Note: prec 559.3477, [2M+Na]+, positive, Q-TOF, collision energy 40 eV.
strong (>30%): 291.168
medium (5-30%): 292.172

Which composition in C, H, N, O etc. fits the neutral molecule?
C14H24N2O3
Calculated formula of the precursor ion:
C28H48N4NaO6+
